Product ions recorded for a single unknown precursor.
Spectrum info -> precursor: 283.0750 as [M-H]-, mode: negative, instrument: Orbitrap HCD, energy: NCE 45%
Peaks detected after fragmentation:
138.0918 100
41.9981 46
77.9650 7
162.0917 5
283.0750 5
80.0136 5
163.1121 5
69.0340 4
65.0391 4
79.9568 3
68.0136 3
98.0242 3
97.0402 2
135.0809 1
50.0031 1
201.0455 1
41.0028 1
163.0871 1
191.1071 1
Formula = C12H16N2O4S
Smiles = O=C(NS(=O)(=O)Cc1ccon1)C1CC2CCC1C2
